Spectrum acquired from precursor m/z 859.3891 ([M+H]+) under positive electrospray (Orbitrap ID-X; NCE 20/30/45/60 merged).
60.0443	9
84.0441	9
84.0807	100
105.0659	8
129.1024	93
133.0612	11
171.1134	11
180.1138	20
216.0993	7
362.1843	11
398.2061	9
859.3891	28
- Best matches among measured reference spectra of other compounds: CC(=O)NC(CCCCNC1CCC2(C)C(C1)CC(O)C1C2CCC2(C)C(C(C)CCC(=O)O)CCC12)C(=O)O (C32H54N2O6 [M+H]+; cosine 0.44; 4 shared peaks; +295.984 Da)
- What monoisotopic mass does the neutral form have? 858.3832
- Candidate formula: C33H54N12O15
- Propose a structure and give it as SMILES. OCC(NC(=O)CNC(=O)CNC(=O)C(CCC(N)=O)NC(=O)C(CO)NC(=O)C(CCCCN)NC(=O)C(C)NC(=O)C1CCC(=O)N1)C(=O)NC(CC(N)=O)C(=O)O
- Identify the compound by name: Nonathymulin
